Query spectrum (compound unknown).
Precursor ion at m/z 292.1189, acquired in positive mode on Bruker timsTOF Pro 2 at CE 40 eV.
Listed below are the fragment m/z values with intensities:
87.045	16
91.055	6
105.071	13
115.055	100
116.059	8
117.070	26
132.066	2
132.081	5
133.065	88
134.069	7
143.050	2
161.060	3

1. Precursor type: [M+H]+
2. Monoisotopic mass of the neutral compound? 291.1107
3. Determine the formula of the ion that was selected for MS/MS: C15H18NO5+
4. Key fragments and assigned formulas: 133.065 C9H9O+, 117.070 C9H9+, 115.055 C9H7+
5. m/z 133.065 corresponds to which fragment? C9H9O+
6. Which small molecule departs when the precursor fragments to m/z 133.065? C6H9NO4
7. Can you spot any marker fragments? 91.055 = benzyl/tropylium
8. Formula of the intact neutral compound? C15H17NO5
9. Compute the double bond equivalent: 8
10. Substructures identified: carboxylic acid; amide; benzene ring
11. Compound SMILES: c1cccc2c1C(NC(=O)C1COCCO1)CC2C(=O)O
